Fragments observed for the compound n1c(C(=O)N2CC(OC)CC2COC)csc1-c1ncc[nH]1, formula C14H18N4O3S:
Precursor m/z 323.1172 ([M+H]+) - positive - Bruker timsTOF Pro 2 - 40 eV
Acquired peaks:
97.065 23 C6H9O+
106.040 252
150.013 179 C6H4N3S+
178.008 999 C7H4N3OS+
180.004 57
291.091 57 C13H15N4O2S+
Collision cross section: 172.5
